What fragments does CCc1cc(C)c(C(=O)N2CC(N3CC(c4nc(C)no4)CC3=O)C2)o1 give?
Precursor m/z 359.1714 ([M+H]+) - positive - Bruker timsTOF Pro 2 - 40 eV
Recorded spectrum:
mass/charge: 81.071,94.066,112.077,122.061,137.060,140.071,149.098,224.110
Abund: 17,21,11,30,100,25,7,6
ann: C6H9+,C6H8N+,C6H10NO+,C7H8NO+,C8H9O2+,-,-,-
Ion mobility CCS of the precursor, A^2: 253.8
